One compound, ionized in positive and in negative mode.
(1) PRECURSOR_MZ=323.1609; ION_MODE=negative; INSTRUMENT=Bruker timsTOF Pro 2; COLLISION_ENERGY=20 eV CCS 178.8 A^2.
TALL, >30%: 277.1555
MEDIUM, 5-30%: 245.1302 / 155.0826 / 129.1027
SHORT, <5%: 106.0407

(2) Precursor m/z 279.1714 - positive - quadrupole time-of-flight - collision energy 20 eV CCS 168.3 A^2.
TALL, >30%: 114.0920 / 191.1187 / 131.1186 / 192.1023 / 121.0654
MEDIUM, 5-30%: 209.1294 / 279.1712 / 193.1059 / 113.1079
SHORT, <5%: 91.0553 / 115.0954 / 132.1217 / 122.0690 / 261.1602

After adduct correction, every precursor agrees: 278.1627 from 323.1609 as [M+HCOO]-, 278.1641 from 279.1714 as [M+H]+.
Question: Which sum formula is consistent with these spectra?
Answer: C15H22N2O3
Question: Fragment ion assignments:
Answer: from the [M+HCOO]- precursor, 277.1555 C15H21N2O3-; 245.1302 C14H17N2O2-; 155.0826 C7H11N2O2-; 129.1027 C6H13N2O-
Question: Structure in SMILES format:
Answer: CC(C)C(=O)NCCNC(=O)Cc1ccccc1OC
Question: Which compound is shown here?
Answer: N-{2-[2-(2-methoxyphenyl)acetamido]ethyl}-2-methylpropanamide
